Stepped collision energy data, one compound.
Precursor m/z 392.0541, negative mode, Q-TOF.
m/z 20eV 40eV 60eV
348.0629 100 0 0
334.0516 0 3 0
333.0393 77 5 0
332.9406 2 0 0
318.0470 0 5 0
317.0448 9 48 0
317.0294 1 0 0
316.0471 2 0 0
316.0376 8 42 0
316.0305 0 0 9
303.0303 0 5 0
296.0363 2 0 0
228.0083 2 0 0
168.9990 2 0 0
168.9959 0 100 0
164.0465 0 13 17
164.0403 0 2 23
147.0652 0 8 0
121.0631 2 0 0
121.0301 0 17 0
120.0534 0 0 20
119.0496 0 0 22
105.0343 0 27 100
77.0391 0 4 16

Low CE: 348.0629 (C13H13F3N3O3S-) most intense. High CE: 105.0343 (C7H5O-) most intense.
adduct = [M-H]-
fragments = 348.0629 C13H13F3N3O3S-; 119.0496 C8H7O-; 105.0343 C7H5O-; 77.0391 C6H5-
formula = C14H14F3N3O5S
smiles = COc1ccc(CC(=O)O)cc1S(=O)(=O)Nc1cn(C)nc1C(F)(F)F
